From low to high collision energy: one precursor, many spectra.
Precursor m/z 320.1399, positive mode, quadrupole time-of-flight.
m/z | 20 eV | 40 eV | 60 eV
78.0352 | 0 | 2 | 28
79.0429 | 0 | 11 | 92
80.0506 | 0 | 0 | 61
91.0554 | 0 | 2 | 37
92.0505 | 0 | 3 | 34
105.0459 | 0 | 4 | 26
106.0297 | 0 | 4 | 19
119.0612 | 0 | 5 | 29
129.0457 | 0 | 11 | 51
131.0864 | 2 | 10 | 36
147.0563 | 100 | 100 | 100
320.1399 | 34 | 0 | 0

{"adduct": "[M+H]+", "formula": "C19H17N3O2", "smiles": "O=C(NCc1ccc2c(c1)CCC2)c1cc(-c2cccnc2)on1"}
